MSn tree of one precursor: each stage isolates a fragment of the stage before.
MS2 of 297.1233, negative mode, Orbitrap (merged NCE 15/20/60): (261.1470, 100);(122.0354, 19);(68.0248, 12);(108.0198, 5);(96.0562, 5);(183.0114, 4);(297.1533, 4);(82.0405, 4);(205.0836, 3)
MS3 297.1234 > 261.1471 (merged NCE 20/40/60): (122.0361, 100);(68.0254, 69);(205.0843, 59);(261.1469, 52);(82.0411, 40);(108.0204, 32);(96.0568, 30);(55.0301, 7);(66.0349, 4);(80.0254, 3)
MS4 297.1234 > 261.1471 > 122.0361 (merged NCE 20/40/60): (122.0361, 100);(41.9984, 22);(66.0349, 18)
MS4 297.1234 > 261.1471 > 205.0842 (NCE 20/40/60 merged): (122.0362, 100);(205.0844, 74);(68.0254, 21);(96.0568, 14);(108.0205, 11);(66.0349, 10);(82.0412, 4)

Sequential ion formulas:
C12H18ClN6O- -(ClH)-> C12H17N6O- -(C7H13N3)-> C5H4N3O-
C12H18ClN6O- -(ClH)-> C12H17N6O- -(C4H8)-> C8H9N6O-
adduct	[M+Cl]-
formula	C12H18N6O
name	N-(1-tert-butyl-3-methyl-1H-pyrazol-5-yl)-2-(1H-1,2,4-triazol-1-yl)acetamide
smiles	Cc1cc(NC(=O)Cn2cncn2)n(C(C)(C)C)n1
